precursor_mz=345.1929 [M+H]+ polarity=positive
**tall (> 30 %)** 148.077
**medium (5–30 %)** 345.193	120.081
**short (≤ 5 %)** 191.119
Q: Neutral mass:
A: 344.1848
Q: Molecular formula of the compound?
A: C18H24N4O3
Q: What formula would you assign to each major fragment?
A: 148.077 C9H10NO+, 120.081 C8H10N+
Q: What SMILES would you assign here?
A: C1C(c2nnc(C(C)C)o2)OCCN1C(=O)c1cccc(N(C)C)c1
Q: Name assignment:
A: N,N-dimethyl-3-{2-[5-(propan-2-yl)-1,3,4-oxadiazol-2-yl]morpholine-4-carbonyl}aniline
Q: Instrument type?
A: Bruker timsTOF Pro 2
Q: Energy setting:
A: 20 eV
Q: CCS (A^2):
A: 181.0
